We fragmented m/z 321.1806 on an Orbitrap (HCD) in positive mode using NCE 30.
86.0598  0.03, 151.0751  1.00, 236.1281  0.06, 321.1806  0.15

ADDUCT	[M+H]+
CANDIDATE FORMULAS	C15H26F2N2OS (-0.2 ppm), C17H24N2O4 (-0.9 ppm), C12H25ClN6O2 (+1.8 ppm); 13 CHNOPSFCl formulas within 5 ppm
FORMULA	C17H24N2O4
SMILES	O1CCN(Cc2cc(OC)cc(OC)c2)CC1C(=O)NC1CC1
